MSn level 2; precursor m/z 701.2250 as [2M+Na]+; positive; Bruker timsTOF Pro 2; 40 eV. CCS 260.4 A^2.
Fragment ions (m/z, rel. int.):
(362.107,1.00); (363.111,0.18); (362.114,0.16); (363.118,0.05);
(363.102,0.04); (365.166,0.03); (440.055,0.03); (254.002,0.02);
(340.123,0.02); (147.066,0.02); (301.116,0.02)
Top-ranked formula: C16H16F3N3O2
Report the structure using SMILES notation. Cc1n[nH]c(=O)c(C(=O)NCCc2ccc(C(F)(F)F)cc2)c1C
